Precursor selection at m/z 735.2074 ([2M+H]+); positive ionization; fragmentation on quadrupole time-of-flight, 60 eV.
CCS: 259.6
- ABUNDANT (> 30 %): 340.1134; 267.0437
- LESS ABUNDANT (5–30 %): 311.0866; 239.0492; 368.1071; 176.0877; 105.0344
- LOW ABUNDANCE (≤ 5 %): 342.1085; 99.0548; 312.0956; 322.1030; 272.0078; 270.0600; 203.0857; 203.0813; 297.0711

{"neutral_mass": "367.1002", "formula": "C16H18FN3O4S", "precursor_ion": "C32H37F2N6O8S2+", "fragments": "99.0548 C4H7N2O+", "rdbe": "9", "smiles": "O=C1CN(S(=O)(=O)c2ccc(C(=O)N3CCC=C(F)C3)cc2)CCN1", "name": "4-[4-(5-fluoro-1,2,3,6-tetrahydropyridine-1-carbonyl)benzenesulfonyl]piperazin-2-one"}
